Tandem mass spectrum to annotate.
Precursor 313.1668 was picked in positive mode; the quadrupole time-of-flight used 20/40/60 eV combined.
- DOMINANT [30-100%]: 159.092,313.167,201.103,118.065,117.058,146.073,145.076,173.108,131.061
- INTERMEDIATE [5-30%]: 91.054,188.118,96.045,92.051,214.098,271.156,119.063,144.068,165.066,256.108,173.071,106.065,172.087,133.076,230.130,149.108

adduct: [M+H]+
neutral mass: 312.1586
precursor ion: C17H21N4O2+
fragments: 201.103 C12H13N2O+; 159.092 C10H11N2+; 118.065 C8H8N+
formula: C17H20N4O2
rdbe: 10
smiles: n1cccc(C2C(NCc3cc(C)on3)CC(=O)N2C2CC2)c1
